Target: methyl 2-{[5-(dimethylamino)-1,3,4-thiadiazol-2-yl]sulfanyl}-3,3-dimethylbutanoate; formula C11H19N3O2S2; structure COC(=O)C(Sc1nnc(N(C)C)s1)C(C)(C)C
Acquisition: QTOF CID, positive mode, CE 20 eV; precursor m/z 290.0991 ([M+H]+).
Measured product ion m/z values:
160.0005 (3) 162.0163 (81) 182.1295 (7) 202.0113 (26) 230.0787 (45) 258.0733 (100) 290.0998 (56)
